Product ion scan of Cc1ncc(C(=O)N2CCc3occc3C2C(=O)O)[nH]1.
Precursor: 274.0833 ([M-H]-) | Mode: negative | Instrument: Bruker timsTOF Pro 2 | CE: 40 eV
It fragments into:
+++ (above 30% of base peak): 81.046, 122.061. ++ (5-30%): 95.050, 120.045, 124.051, 136.051, 187.074, 230.095.
CCS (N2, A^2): 161.0
